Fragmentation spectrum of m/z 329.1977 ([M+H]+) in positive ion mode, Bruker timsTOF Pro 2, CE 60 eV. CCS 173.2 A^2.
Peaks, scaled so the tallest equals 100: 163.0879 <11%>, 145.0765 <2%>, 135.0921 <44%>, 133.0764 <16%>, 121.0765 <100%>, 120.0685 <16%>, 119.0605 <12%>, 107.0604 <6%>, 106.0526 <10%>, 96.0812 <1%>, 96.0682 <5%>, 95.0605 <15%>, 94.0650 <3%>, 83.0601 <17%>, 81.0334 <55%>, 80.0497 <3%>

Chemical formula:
C18H24N4O2
Annotation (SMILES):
N(Cc1ccco1)CC1CCC(=O)N(C2CC2)C1c1nccn1C
Annotated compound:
(5R,6S)-1-cyclopropyl-5-({[(furan-2-yl)methyl]amino}methyl)-6-(1-methyl-1H-imidazol-2-yl)piperidin-2-one
